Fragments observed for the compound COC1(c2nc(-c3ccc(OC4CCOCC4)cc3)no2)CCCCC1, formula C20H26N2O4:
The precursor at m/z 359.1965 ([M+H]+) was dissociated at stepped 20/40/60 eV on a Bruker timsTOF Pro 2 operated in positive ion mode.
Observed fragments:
5–30 %: 79.055; 109.065; 219.114; 243.114; 245.093
> 30 %: 81.071; 113.097; 327.171
